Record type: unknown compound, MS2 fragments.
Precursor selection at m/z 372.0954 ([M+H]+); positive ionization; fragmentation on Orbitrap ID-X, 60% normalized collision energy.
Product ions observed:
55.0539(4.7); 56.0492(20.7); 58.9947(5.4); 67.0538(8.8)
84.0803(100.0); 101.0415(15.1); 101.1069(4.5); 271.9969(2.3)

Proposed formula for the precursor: C14H16F6N3S+
Determine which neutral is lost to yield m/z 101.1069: C9H3F6NS
Determine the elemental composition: C14H15F6N3S
From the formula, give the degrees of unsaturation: 6
Structural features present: secondary amine, aniline nitrogen, benzene ring, pyrrolidine, trifluoromethyl
What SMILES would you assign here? FC(F)(F)c1cc(NC(=S)NCC2CCCN2)cc(C(F)(F)F)c1
